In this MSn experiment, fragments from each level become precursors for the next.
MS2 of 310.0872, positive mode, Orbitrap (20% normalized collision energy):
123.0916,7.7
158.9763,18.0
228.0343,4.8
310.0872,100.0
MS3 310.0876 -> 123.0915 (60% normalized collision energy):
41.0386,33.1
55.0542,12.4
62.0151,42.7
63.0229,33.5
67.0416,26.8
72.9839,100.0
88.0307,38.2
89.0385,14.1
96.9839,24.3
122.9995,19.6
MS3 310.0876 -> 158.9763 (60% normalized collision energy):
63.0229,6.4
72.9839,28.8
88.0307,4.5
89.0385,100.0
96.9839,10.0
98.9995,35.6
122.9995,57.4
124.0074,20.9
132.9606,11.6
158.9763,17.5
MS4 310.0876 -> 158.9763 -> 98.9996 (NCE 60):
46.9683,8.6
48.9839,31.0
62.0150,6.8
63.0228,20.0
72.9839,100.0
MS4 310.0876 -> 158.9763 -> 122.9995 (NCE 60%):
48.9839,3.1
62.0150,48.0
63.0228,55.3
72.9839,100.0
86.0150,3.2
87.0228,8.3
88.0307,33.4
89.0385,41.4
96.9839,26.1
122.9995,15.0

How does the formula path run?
C15H18Cl2N3+ -(C8H7Cl2N)-> C7H11N2+
C15H18Cl2N3+ -(C8H13N3)-> C7H5Cl2+ -(C2HCl)-> C5H4Cl+
C15H18Cl2N3+ -(C8H13N3)-> C7H5Cl2+ -(ClH)-> C7H4Cl+
Adduct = [M+H]+
Formula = C15H17Cl2N3
Smiles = Cc1nccn1CC1CN(Cc2ccc(Cl)cc2Cl)C1
Name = 1-({1-[(2,4-dichlorophenyl)methyl]azetidin-3-yl}methyl)-2-methyl-1H-imidazole
